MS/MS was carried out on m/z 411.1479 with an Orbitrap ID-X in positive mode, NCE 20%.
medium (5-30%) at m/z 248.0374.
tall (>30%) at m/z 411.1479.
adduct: [M+H]+
candidate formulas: C21H22N4O3S (-1.6 ppm), C13H21ClF2N8O3 (+3.2 ppm), C11H23ClF4N8S (+3.7 ppm), C16H17F3N8O2 (-5.0 ppm); 91 CHNOPSFCl formulas within 5 ppm
formula: C21H22N4O3S
smiles: O=C(Nc1cccc(C(=O)N2CCN(c3ccccn3)CC2)c1)C1=CSCCO1
name: N-{3-[4-(PYRIDIN-2-YL)PIPERAZINE-1-CARBONYL]PHENYL}-5,6-DIHYDRO-1,4-OXATHIINE-2-CARBOXAMIDE
